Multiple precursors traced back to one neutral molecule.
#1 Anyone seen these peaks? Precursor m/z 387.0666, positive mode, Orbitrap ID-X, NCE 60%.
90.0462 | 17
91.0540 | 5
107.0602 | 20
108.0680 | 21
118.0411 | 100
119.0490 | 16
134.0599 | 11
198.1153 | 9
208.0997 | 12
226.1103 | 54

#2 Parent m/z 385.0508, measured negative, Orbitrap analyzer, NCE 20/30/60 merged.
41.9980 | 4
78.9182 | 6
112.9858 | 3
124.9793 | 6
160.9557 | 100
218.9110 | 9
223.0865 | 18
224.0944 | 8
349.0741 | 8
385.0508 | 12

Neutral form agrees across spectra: 386.0593 from 387.0666 as [M+H]+, 386.0581 from 385.0508 as [M-H]-.
Candidate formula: C20H16Cl2N2O2
Which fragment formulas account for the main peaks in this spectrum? from the [M+H]+ precursor, 226.1103 C14H14N2O+; 119.0490 C8H7O+; 108.0680 C6H8N2+; 107.0602 C6H7N2+; 90.0462 C7H6+
Which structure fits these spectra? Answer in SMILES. O=C(NCc1ccccn1)c1ccc(COc2cc(Cl)ccc2Cl)cc1
